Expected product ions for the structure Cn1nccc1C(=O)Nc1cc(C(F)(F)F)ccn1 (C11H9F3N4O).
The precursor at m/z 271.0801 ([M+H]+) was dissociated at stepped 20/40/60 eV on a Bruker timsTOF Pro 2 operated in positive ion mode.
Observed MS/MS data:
low abundance, up to 5% at m/z 164.0325.
less abundant, 5 to 30% at m/z 83.0613,126.0157,146.0220,189.0278,253.0702.
abundant, over 30% at m/z 109.0403,271.0809.
Collision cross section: 156.0
